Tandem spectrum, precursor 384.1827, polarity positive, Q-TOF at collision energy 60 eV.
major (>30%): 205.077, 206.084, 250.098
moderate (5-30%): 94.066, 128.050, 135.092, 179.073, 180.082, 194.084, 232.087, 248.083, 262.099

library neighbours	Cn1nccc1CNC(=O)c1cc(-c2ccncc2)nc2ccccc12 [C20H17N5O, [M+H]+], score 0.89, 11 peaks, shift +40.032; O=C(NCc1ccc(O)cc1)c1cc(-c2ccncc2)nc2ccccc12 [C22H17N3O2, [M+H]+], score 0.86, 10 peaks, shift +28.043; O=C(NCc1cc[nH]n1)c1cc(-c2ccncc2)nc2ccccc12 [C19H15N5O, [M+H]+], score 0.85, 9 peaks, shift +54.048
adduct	[M+H]+
formula	C23H21N5O
fragments	250.098 C15H12N3O+; 206.084 C14H10N2+; 205.077 C14H9N2+
smiles	Cn1nc(C2CC2)cc1CNC(=O)c1cc(-c2ccncc2)nc2ccccc12
